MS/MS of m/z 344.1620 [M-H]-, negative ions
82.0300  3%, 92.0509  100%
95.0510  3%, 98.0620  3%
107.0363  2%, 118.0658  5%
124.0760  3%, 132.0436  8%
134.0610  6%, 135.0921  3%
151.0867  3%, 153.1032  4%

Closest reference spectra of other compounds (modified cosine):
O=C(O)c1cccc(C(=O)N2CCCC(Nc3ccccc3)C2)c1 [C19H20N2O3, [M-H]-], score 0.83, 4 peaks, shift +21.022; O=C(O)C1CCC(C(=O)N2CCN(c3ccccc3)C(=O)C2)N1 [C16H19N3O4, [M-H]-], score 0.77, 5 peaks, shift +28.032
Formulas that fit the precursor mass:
C18H23N3O4 (+1.2 ppm), C13H26F3N3O2S (-1.5 ppm), C9H28N7O3PS (-5.6 ppm), C12H28ClN3O6 (+7.6 ppm); 48 CHNOPSFCl formulas within 10 ppm
Molecular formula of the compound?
C18H23N3O4
Single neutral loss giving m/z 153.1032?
C10H9NO3
Double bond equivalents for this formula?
9
Structure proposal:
O=C(O)CN1CCCCC(N2CCN(c3ccccc3)C(=O)C2)C1=O
Annotated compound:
2-[2-oxo-3-(3-oxo-4-phenylpiperazin-1-yl)azepan-1-yl]acetic acid
Instrument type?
Bruker timsTOF Pro 2
CE:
60 eV
Collision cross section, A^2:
189.1
